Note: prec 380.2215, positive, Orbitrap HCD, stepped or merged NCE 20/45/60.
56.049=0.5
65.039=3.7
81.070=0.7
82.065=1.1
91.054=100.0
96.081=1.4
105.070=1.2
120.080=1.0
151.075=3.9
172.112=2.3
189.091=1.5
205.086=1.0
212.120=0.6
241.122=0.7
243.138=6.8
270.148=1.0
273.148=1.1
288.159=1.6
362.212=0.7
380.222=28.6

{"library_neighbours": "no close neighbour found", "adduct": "[M+H]+", "formula": "C24H29NO3", "fragments": "243.138 C16H19O2+, 151.075 C9H11O2+, 91.054 C7H7+", "class": "Organoheterocyclic compounds > Piperidines > Benzylpiperidines", "smiles": "COc1cc2c(cc1OC)C(=O)C(CC1CCN(Cc3ccccc3)CC1)C2", "name": "donepezil"}
